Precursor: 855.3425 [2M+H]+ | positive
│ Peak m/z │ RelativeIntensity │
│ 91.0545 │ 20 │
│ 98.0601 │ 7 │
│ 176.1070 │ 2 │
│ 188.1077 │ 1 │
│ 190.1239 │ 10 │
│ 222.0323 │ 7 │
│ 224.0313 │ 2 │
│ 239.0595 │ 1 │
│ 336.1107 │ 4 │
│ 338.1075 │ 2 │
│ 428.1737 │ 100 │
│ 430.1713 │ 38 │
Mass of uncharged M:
427.1663
Assigned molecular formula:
C23H26ClN3O3
What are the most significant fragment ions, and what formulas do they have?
428.1737 C23H27ClN3O3+; 190.1239 C12H16NO+; 91.0545 C7H7+
Degrees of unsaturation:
12
Propose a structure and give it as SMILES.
N1(c2cc(C(=O)NCC3CN(Cc4ccccc4)CCO3)ccc2Cl)CCCC1=O
What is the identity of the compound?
N-[(4-benzylmorpholin-2-yl)methyl]-4-chloro-3-(2-oxopyrrolidin-1-yl)benzamide
MS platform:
Bruker timsTOF Pro 2
Energy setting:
60 eV
Collision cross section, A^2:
279.0
